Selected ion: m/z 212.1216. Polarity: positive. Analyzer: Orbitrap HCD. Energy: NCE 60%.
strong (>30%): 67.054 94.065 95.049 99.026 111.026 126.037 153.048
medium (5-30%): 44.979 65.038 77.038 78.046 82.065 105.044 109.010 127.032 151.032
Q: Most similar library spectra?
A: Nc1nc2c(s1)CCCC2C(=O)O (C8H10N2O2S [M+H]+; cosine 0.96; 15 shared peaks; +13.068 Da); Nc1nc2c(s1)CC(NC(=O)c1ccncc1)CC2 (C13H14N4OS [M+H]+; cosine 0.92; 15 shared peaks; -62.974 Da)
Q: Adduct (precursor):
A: [M+H]+
Q: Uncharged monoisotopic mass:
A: 211.1143
Q: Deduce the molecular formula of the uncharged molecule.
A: C10H17N3S
Q: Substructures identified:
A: secondary amine, thiazole
Q: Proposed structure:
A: CCCNC1CCc2nc(N)sc2C1
